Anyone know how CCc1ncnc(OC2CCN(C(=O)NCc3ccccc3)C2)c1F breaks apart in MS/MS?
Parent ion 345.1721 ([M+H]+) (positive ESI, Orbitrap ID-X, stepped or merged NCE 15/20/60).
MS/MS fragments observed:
strong (>30%): 70.065 [C4H8N+] 91.054 [C7H7+] 203.118 [C12H15N2O+]
medium (5-30%): 96.044 [C5H6NO+] 143.061 [C6H8FN2O+] 345.172 [C18H22FN4O2+]
weak (<5%): 68.049 [C4H6N+] 113.071 [C5H9N2O+] 212.120 [C10H15FN3O+] 238.099 [C11H13FN3O2+]
